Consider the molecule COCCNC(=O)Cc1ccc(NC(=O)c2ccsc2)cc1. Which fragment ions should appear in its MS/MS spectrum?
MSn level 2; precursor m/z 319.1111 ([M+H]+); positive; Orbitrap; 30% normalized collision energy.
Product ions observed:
44.0495|308 (C2H6N+), 70.0648|36 (C4H8N+), 76.0755|1000 (C3H10NO+), 107.0490|38
110.9898|204 (C5H3OS+), 162.9735|86, 180.9841|148, 198.9945|22
216.0477|546 (C12H10NOS+), 244.0426|118 (C13H10NO2S+), 287.0849|678 (C15H15N2O2S+)
